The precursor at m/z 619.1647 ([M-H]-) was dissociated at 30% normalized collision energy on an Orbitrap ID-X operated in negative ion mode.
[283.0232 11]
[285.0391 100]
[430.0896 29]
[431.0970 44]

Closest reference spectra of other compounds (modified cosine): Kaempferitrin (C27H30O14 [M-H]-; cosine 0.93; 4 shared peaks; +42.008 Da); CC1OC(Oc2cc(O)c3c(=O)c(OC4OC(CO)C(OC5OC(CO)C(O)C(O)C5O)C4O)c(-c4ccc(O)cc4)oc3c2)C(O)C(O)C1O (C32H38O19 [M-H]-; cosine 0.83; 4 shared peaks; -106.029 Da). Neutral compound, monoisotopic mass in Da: 620.1741. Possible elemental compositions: C20H35Cl2FN8O7S (+1.5 ppm), C20H34ClF5N4O8S (+2.2 ppm), C29H32O15 (-3.5 ppm), C27H37ClO12S (+4.1 ppm), C25H39ClF2O9S2 (+4.5 ppm); 495 CHNOPSFCl formulas within 5 ppm. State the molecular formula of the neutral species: C29H32O15. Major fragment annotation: 431.0970 C21H19O10-, 430.0896 C21H18O10-, 285.0391 C15H9O6-. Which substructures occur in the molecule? ester; phenol; alcohol; glycoside; benzene ring. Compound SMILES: CC(=O)OC1C(C)OC(Oc2c(-c3ccc(O)cc3)oc3cc(OC4OC(C)C(O)C(O)C4O)cc(O)c3c2=O)C(O)C1O. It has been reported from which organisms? Epimedium sutchuenense, Dryopteris crassirhizoma.
